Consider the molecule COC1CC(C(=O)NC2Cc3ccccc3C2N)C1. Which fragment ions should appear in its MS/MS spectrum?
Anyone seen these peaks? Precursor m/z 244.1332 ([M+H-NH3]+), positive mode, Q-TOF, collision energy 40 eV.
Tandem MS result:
strong (>30%): 132.081 [C9H10N+] 115.055 [C9H7+]
medium (5-30%): 117.059 [C8H7N+] 141.070 130.065 [C9H8N+] 103.055 [C8H7+] 113.060 [C6H9O2+] 81.035 [C5H5O+] 128.061 153.068
weak (<5%): 129.070 154.078 169.101 170.059 [C11H8NO+] 131.073 [C9H9N+] 71.050 [C4H7O+]
CCS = 153.4
